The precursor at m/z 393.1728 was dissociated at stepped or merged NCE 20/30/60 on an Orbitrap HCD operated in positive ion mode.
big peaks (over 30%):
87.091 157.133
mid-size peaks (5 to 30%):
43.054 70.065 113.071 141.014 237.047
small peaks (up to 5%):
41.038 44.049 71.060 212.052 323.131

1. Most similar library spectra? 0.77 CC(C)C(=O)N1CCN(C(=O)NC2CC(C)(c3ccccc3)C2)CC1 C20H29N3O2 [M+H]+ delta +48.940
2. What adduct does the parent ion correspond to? [M+H]+
3. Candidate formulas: C19H22F2N4O3 (-1.2 ppm), C11H24ClF3N8O2 (-1.9 ppm), C21H26ClFN2O2 (-3.0 ppm), C12H27F2N4O6P (+4.8 ppm); 58 CHNOPSFCl formulas within 5 ppm
4. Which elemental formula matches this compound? C19H22F2N4O3
5. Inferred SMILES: CC(C)C(=O)N1CCN(C(=O)NCc2cc(-c3ccc(F)cc3F)on2)CC1
